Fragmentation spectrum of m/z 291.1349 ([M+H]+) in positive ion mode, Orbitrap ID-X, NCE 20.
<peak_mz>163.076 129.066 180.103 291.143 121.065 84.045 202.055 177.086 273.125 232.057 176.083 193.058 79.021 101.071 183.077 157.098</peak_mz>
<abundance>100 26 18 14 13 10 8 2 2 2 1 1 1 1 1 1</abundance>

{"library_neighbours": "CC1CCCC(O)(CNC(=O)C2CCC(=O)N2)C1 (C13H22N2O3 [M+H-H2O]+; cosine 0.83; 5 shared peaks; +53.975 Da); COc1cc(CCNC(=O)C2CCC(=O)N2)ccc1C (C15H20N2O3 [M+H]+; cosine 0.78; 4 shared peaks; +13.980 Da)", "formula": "C15H18N2O4", "fragments": "180.103 C10H14NO2+; 163.076 C10H11O2+; 129.066 C5H9N2O2+; 121.065 C8H9O+; 84.045 C4H6NO+", "smiles": "Cc1ccc(OCCC(=O)NC2CCC(=O)NC2=O)cc1"}
